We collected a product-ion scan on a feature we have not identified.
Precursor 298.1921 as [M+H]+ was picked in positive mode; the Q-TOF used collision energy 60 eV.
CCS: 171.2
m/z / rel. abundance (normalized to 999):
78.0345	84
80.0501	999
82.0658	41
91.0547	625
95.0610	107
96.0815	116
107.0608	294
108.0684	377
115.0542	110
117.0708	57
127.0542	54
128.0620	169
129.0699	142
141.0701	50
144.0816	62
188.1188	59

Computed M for [M+H]+: 298.1921 - 1.0073 = 297.1848
Candidates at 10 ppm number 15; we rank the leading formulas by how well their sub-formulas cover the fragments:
C18H23N3O +2.4 ppm, 100%
C11H20FN9 +7.6 ppm, 97%
C15H24FN3O2 -1.5 ppm, 86%
C15H27N3OS -9.0 ppm, 81%
C16H28NO2P -3.2 ppm, 67%
Given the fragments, C18H23N3O is the most plausible formula (+2.4 ppm; RDBE 9).
Given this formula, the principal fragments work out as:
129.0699 C10H9+, loss of C8H15N3O
128.0620 C10H8+, loss of C8H16N3O
108.0684 C6H8N2+, loss of C12H16NO
107.0608 C6H7N2+, loss of C12H17NO
96.0815 C6H10N+, loss of C12H14N2O
91.0547 C7H7+, loss of C11H17N3O
80.0501 C5H6N+, loss of C13H18N2O
Bond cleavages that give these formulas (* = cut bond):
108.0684 *Cc1ccnc(N)c1
107.0608 *Cc1ccnc(N)c1
80.0501 *c1ccnc(*)c1
In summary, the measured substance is Nc1cc(CN2CCCC(CO)(c3ccccc3)C2)ccn1, of composition C18H23N3O.
